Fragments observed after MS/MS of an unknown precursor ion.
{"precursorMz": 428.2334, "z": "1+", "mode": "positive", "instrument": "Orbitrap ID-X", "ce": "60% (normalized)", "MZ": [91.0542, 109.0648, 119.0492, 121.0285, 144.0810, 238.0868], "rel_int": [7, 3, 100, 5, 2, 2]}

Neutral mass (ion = [M+H]+): 428.2334 - 1.0073 = 427.2261 Da.
For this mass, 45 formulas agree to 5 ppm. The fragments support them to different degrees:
C18H31FN7O2P +0.1 ppm, 100%
C27H29N3O2 +0.3 ppm, 100%
C24H30FN3O3 -2.3 ppm, 100%
C25H34NO3P -3.5 ppm, 100%
C26H34ClNO2 -3.9 ppm, 100%
Rather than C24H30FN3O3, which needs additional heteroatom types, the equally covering C27H29N3O2 is selected (+0.3 ppm, RDBE 15).
Fragment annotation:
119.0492 C8H7O+, loss of C19H23N3O
91.0542 C7H7+, loss of C20H23N3O2; benzyl/tropylium
Possible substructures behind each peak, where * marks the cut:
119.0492 *C(=O)c1ccccc1C
91.0542 *c1ccccc1C
Compound: Mozavaptan. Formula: C27H29N3O2. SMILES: Cc1ccccc1C(=O)Nc1ccc(C(=O)N2CCCC(N(C)C)c3ccccc32)cc1.
